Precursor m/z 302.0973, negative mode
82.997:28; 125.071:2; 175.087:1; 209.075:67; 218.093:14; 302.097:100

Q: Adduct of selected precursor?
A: [M-H]-
Q: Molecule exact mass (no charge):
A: 303.1041
Q: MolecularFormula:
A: C15H17N3O2S
Q: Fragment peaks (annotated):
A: 218.093 C11H12N3O2-; 209.075 C10H13N2OS-; 82.997 C4H3S-
Q: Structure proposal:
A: O=C(NC1CCN(C(=O)c2cc[nH]c2)CC1)c1ccsc1
Q: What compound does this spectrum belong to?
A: N-[1-(1H-pyrrole-3-carbonyl)piperidin-4-yl]thiophene-3-carboxamide
Q: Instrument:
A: Bruker timsTOF Pro 2
Q: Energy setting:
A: stepped 20/40/60 eV
Q: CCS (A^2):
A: 169.4
